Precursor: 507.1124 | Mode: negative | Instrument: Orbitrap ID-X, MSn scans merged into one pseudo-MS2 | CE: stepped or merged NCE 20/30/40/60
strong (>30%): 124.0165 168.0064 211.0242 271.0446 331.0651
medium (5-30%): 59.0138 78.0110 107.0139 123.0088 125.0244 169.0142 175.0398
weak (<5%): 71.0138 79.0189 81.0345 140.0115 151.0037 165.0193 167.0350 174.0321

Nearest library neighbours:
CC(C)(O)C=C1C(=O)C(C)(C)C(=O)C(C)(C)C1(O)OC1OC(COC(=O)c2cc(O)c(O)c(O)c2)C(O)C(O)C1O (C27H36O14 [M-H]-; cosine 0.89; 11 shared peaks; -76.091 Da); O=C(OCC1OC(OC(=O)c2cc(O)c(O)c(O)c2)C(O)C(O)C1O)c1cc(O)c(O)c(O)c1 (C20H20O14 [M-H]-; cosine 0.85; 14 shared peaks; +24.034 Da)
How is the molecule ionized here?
[M-H]-
Formulas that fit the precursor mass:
C20H30ClN2O7PS (-0.6 ppm), C15H31Cl2N6O5PS (+1.1 ppm), C26H28ClF2O2PS (-1.5 ppm), C23H24O13 (-4.0 ppm); 274 CHNOPSFCl formulas within 5 ppm
Formula:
C23H24O13
Assign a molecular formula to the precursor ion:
C23H23O13-
Which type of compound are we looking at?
Benzoic acids and derivatives
Proposed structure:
C(OC(=O)c1cc(O)c(O)c(O)c1)C1OC(OC2CCC(=O)c3c(O)ccc(O)c32)C(O)C(O)C1O
